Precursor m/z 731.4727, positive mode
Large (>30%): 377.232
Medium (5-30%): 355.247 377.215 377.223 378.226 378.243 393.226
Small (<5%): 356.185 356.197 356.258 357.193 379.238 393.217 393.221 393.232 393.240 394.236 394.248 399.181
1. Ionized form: [2M+Na]+
2. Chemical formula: C21H30N4O
3. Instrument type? Bruker timsTOF Pro 2
4. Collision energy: 20 eV
5. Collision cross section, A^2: 268.9
